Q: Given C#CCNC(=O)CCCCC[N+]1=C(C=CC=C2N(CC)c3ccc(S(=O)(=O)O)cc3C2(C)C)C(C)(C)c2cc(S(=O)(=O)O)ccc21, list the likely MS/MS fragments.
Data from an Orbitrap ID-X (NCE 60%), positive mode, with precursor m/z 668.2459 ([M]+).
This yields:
big peaks [above 30% of base peak] at m/z 152.107 [C9H14NO+] 180.081 195.105 252.069 [C12H14NO3S+] 276.070 [C14H14NO3S+].
mid-size peaks [5-30%] at m/z 54.034 [C3H4N+] 55.018 [C3H3O+] 56.050 [C3H6N+] 69.070 [C5H9+] 71.086 [C5H11+] 82.029 [C4H4NO+] 96.081 [C6H10N+] 110.060 [C6H8NO+] 182.097 [C13H12N+] 194.097 196.112 212.108 [C14H14NO+] 238.054 [C11H12NO3S+] 278.085 [C14H16NO3S+] 292.064.
